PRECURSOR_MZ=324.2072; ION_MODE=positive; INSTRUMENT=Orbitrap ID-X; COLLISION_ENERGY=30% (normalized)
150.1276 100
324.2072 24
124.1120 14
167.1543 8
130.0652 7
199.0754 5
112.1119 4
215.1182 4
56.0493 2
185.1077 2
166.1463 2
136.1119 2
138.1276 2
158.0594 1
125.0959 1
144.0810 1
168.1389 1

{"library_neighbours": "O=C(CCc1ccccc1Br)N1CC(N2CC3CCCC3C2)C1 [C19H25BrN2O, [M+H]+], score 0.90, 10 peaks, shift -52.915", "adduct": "[M+H]+", "candidate_formulas": "C12H27ClFN7 (-0.4 ppm), C20H25N3O (+0.5 ppm), C10H23F2N9O (+1.7 ppm), C17H26FN3O2 (-3.0 ppm), C15H25F4N3 (+4.5 ppm); 7 CHNOPSFCl formulas within 5 ppm", "formula": "C20H25N3O", "precursor_ion": "C20H26N3O+", "fragments": "167.1543 C10H19N2+; 150.1276 C10H16N+; 124.1120 C8H14N+", "name": "2-(1H-indol-3-yl)-1-(3-{octahydrocyclopenta[c]pyrrol-2-yl}azetidin-1-yl)ethan-1-one", "smiles": "c1cccc2[nH]cc(CC(=O)N3CC(N4CC5CCCC5C4)C3)c12"}
